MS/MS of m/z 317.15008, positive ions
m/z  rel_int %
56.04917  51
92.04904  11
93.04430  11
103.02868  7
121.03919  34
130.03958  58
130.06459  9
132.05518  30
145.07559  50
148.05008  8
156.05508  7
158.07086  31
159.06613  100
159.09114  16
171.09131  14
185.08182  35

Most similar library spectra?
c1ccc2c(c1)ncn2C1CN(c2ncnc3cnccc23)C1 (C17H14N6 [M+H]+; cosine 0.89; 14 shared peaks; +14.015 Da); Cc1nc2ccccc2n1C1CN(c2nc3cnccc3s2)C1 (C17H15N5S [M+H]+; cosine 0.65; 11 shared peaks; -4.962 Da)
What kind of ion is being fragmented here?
[M+H]+
From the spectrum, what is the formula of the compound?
C18H16N6
Assign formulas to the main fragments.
159.06613 C8H7N4+; 130.03958 C7H4N3+; 56.04917 C3H6N+
Deduced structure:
Cc1nc2ccccc2n1C1CN(c2ncnc3ncccc23)C1
Instrument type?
Orbitrap ID-X
Collision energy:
NCE 60%
